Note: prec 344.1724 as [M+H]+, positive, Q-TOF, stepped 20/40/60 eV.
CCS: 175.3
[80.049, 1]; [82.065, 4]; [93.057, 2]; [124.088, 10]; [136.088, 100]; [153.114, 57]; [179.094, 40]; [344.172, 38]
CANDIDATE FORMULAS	C12H24F3N5OS (-0.7 ppm), C17H21N5O3 (+2.0 ppm), C12H22ClN9O (+4.5 ppm), C16H25NO7 (+5.9 ppm), C13H27ClFN3O4 (-6.7 ppm); 42 CHNOPSFCl formulas within 10 ppm
FORMULA	C17H21N5O3
FRAGMENTS	179.094 C8H11N4O+; 153.114 C7H13N4+; 136.088 C7H10N3+; 124.088 C6H10N3+
GROUPS	urea, benzene ring
SMILES	C1(CNC(=O)NCc2nnc3n2CCCC3)COc2ccccc2O1
